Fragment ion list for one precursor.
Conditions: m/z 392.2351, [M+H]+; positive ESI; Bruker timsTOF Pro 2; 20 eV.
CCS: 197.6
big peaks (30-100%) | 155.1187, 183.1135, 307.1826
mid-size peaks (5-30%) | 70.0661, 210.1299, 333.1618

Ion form [M+H]+; neutral M computed as 392.2351 - 1.0073 = 391.2278.
Got 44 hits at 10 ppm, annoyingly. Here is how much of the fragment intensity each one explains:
C18H31F2N3O4 -1.1 ppm, 100%
C21H30FN3O3 +1.8 ppm, 100%
C13H29N9O5 -3.4 ppm, 100%
C24H29N3O2 +4.7 ppm, 100%
Tied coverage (C21H30FN3O3 / C13H29N9O5). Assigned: C21H30FN3O3 | +1.8 ppm | RDBE 8
Product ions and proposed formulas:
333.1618 C18H22FN2O3+, loss of C3H9N
307.1826 C17H24FN2O2+, loss of C4H7NO
210.1299 C12H17FNO+, loss of C9H14N2O2
155.1187 C8H15N2O+, loss of C13H16FNO2
70.0661 C4H8N+, loss of C17H23FN2O3; pyrrolinium (proline/pyrrolidine immonium)
For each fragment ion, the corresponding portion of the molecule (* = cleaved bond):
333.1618 *C(=O)N1CCCC1C(=O)N1CCC(OCc2ccc(F)cc2)CC1
307.1826 *N1CCCC1C(=O)N1CCC(OCc2ccc(F)cc2)CC1
210.1299 *N1CCC(OCc2ccc(F)cc2)CC1
155.1187 *C1CCCN1C(=O)NC(C)C
The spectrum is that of (2S)-2-{4-[(4-fluorophenyl)methoxy]piperidine-1-carbonyl}-N-(propan-2-yl)pyrrolidine-1-carboxamide, C21H30FN3O3, SMILES CC(C)NC(=O)N1CCCC1C(=O)N1CCC(OCc2ccc(F)cc2)CC1.
